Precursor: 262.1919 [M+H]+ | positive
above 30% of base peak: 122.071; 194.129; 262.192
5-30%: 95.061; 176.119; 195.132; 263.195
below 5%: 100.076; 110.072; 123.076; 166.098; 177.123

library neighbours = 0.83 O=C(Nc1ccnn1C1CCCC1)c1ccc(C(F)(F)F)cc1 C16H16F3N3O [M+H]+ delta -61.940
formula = C15H23N3O
fragments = 194.129 C10H16N3O+; 176.119 C10H14N3+; 122.071 C6H8N3+; 95.061 C5H7N2+
smiles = C1CCC(OC2CCN(c3cc(C)ncn3)CC2)C1
name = 4-[4-(cyclopentyloxy)piperidin-1-yl]-6-methylpyrimidine
instrument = Bruker timsTOF Pro 2
collision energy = 40 eV
ccs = 167.6
